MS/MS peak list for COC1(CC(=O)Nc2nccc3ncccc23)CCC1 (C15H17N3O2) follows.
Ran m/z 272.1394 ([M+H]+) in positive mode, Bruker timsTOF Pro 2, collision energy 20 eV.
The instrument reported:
172.051:100 272.140:18 240.114:17 146.072:16 95.050:2
CCS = 158.8
